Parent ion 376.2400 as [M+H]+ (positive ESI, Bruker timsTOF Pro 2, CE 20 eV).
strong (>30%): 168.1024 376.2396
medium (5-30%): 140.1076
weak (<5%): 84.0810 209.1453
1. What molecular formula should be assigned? C21H30FN3O2
2. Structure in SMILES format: c1cc(CN2CCCN(C(=O)C3CCCCN3C(=O)CC)CC2)ccc1F
